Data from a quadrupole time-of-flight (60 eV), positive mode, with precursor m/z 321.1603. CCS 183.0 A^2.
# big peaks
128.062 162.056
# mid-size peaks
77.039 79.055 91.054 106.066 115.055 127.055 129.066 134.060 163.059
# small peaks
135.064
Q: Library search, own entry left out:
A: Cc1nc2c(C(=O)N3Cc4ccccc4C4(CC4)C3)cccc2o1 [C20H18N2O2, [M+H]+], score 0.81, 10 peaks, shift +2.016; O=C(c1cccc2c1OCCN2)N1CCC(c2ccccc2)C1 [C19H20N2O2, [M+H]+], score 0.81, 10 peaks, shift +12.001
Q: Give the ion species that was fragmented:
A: [M+H]+
Q: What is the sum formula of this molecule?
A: C20H20N2O2
Q: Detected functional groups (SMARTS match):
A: amide; benzene ring; pyridine
Q: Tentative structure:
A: O=C(c1cc2c([nH]c1=O)CCC2)N1CC=C(c2ccccc2)CC1
